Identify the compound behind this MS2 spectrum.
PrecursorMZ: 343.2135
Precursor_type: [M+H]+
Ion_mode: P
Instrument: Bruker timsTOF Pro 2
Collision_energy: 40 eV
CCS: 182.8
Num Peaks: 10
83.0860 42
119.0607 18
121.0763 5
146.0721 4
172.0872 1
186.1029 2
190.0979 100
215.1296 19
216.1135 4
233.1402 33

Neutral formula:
C19H26N4O2
Structure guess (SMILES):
O=C(c1ccnc(C2CC2)n1)N1CCN(C(=O)C2CCCCC2)CC1
